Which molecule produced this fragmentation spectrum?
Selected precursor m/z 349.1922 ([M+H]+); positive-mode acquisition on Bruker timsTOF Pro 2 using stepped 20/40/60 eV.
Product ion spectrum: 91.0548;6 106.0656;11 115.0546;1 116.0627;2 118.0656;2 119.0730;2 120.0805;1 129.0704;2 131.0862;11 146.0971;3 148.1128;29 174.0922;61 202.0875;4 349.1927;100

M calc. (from [M+H]+): 349.1922 - 1.0073 = 348.1849 Da
Exam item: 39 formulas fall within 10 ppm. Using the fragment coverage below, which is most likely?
C19H25FN2O3 0.0 ppm, 98%
C22H24N2O2 +3.3 ppm, 98%
C19H28N2O2S -6.4 ppm, 98%
Tied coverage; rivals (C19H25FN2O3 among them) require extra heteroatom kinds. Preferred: C22H24N2O2, +3.3 ppm, RDBE 12.
Fragments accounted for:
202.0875 C12H12NO2+, loss of C10H13N
174.0922 C11H12NO+, loss of C11H13NO
148.1128 C10H14N+, loss of C12H11NO2
146.0971 C10H12N+, loss of C12H13NO2
131.0862 C10H11+, loss of C12H14N2O2
106.0656 C7H8N+, loss of C15H17NO2
91.0548 C7H7+, loss of C15H18N2O2; benzyl/tropylium
Rough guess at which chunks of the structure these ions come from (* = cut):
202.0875 *C(=O)Cc1ccc(N2CCCC2=O)cc1
148.1128 *N1CCC(c2ccccc2)C1
146.0971 *N1CCC(c2ccccc2)C1
131.0862 *CCC(C*)c1ccccc1
Identified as 1-{4-[2-oxo-2-(3-phenylpyrrolidin-1-yl)ethyl]phenyl}pyrrolidin-2-one (C22H24N2O2); SMILES: O=C(Cc1ccc(N2CCCC2=O)cc1)N1CCC(c2ccccc2)C1
